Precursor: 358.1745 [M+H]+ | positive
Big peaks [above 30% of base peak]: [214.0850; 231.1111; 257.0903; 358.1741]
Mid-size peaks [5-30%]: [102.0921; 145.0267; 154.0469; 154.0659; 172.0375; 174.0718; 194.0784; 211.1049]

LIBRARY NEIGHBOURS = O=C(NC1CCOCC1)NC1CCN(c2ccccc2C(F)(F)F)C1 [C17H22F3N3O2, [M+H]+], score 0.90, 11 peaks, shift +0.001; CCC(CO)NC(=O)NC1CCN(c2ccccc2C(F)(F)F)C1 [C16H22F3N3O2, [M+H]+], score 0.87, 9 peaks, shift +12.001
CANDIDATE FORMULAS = C17H22F3N3O2 (+2.3 ppm), C14H26F3N3O2S (-7.2 ppm), C17H28NO5P (-9.2 ppm); 54 CHNOPSFCl formulas within 10 ppm
FORMULA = C17H22F3N3O2
FRAGMENTS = 257.0903 C12H12F3N2O+; 231.1111 C11H14F3N2+; 214.0850 C11H11F3N+; 172.0375 C8H5F3N+; 145.0267 C7H4F3+
SMILES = O=C(NC1CCN(c2ccccc2C(F)(F)F)C1)NC1(CO)CCC1
INSTRUMENT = Bruker timsTOF Pro 2
COLLISION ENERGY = 20/40/60 eV combined
CCS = 178.6
